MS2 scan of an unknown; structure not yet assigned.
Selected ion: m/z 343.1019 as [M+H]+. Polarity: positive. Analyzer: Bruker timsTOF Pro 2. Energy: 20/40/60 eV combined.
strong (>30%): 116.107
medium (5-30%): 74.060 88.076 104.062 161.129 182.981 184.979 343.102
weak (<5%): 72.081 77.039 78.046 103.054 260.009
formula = C15H23BrN2O2
smiles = CCCN(CCO)CC(=O)NC(C)c1ccc(Br)cc1
